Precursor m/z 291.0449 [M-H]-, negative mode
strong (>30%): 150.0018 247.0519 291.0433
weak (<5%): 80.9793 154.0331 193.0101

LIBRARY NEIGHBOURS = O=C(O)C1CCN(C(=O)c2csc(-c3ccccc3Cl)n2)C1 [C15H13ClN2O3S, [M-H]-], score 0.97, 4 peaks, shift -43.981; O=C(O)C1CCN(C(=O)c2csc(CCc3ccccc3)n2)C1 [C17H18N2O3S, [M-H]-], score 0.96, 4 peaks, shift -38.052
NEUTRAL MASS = 292.0518
CANDIDATE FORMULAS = C13H12N2O4S (+1.4 ppm), C5H12Cl2F2N8 (-2.8 ppm), C15H14Cl2N2 (-4.2 ppm), C11H9FN6OS (-7.1 ppm); 64 CHNOPSFCl formulas within 10 ppm
FORMULA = C13H12N2O4S
FRAGMENTS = 150.0018 C7H4NOS-
NAME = 1-[2-(furan-3-yl)-1,3-thiazole-4-carbonyl]pyrrolidine-3-carboxylic acid
SMILES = O=C(O)C1CCN(C(=O)c2csc(-c3ccoc3)n2)C1
INSTRUMENT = Bruker timsTOF Pro 2
COLLISION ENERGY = stepped 20/40/60 eV
CCS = 180.0
